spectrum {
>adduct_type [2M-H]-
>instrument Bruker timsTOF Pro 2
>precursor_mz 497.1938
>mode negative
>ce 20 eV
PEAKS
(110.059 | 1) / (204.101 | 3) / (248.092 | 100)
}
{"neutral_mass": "249.1001", "formula": "C13H15NO4", "fragments": "248.092 C13H14NO4-", "groups": "carboxylic acid; amide; furan", "smiles": "Cc1oc(CNC(=O)C2CC=CC2)cc1C(=O)O"}
